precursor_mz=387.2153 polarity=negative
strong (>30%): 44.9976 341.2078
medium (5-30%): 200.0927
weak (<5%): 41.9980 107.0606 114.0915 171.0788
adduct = [M+HCOO]-
formula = C18H26N6O
rdbe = 9
smiles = CCC(CC)C(=O)NCCNc1ccc(Nc2cccc(C)n2)nn1
instrument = Orbitrap ID-X
collision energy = NCE 15/20/60 merged
